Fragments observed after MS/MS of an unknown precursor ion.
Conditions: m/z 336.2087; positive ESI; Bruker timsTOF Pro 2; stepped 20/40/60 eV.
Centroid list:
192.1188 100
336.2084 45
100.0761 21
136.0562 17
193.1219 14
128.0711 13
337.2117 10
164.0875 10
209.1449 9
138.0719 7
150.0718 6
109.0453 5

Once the [M+H]+ adduct is accounted for, M = 336.2087 - 1.0073 = 335.2014 Da.
Searched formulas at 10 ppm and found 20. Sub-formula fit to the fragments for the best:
C18H26FN3O2 +1.5 ppm, 95%
C11H23F2N9O +6.1 ppm, 73%
C13H29N5O3S +6.9 ppm, 86%
m/z 109.0453 cannot arise from C13H29N5O3S, but from C18H26FN3O2 it is readily C7H6F+.
The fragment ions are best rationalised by C18H26FN3O2 (delta +1.5 ppm, RDBE 7).
What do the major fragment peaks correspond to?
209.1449 C12H18FN2+, loss of C6H9NO2
192.1188 C12H15FN+, loss of C6H12N2O2
164.0875 C10H11FN+, loss of C8H16N2O2
138.0719 C8H9FN+, loss of C10H18N2O2
136.0562 C8H7FN+, loss of C10H20N2O2
128.0711 C6H10NO2+, loss of C12H17FN2
100.0761 C5H10NO+, loss of C13H17FN2O
Substructure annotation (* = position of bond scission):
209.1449 *NC1CCCN(c2cc(C)ccc2F)C1
192.1188 *C1CCCN(c2cc(C)ccc2F)C1
128.0711 *C(=O)CCCC(=O)NC
100.0761 *CCCC(=O)NC
What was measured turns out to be CNC(=O)CCCC(=O)NC1CCCN(c2cc(C)ccc2F)C1, i.e. C18H26FN3O2.
